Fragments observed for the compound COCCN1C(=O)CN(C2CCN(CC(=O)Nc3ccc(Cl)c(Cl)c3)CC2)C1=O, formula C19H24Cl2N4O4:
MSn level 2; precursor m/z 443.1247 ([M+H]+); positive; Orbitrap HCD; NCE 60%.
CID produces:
mz=211.1077 int=100 "C10H15N2O3+"
mz=179.0816 int=16 "C9H11N2O2+"
mz=173.9872 int=38 "C7H6Cl2N+"
mz=153.0657 int=27 "C7H9N2O2+"
mz=124.0756 int=6 "C7H10NO+"
mz=96.0807 int=86 "C6H10N+"
mz=84.0807 int=18 "C5H10N+"
mz=82.0650 int=19 "C5H8N+"
mz=68.0494 int=6 "C4H6N+"
mz=55.0542 int=8 "C4H7+"
mz=44.0495 int=66 "C2H6N+"
mz=42.0339 int=5 "C2H4N+"
